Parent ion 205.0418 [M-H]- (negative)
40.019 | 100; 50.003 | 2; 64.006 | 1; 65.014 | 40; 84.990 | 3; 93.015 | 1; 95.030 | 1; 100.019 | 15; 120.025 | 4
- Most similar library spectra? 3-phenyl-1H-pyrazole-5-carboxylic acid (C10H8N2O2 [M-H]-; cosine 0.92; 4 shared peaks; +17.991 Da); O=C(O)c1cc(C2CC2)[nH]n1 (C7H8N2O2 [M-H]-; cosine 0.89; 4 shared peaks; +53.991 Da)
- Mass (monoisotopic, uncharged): 206.0492
- Give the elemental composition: C10H7FN2O2
- formula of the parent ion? C10H6FN2O2-
- Annotate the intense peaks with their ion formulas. 65.014 C3HN2-
- Any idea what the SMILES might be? O=C(O)c1cc(-c2ccc(F)cc2)n[nH]1
- So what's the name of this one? 5-(4-fluorophenyl)-1H-pyrazole-3-carboxylic acid
- Instrument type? Orbitrap ID-X
- Energy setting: NCE 60
